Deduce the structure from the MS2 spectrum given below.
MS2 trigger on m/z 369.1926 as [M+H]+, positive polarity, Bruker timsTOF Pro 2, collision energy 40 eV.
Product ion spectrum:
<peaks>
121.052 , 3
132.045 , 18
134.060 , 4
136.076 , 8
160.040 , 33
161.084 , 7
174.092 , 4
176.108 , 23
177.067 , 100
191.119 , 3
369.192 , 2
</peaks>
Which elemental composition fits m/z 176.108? C11H14NO+. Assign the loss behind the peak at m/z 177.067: C11H16N2O. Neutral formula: C20H24N4O3. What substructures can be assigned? amide; methoxy; aniline nitrogen; urea; benzene ring; pyrrolidine. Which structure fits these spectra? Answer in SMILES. COc1ccccc1N1CCC(NC(=O)c2ccc(CNC(N)=O)cc2)C1.
